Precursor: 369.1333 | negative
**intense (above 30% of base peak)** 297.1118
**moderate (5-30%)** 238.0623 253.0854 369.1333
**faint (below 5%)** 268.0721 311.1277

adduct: [M-H]-
neutral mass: 370.1416
candidate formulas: C14H25ClF2N4OS (0.0 ppm), C11H24Cl2N8O2 (+1.8 ppm), C21H22O6 (-2.9 ppm); 49 CHNOPSFCl formulas within 5 ppm
formula: C21H22O6
fragments: 311.1277 C19H19O4-; 297.1118 C18H17O4-; 253.0854 C16H13O3-
smiles: CCOc1cc2c(C(=O)O)cc3ccc(OC)c(OCC)c3c2cc1OC
instrument: Orbitrap ID-X
collision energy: NCE 20%
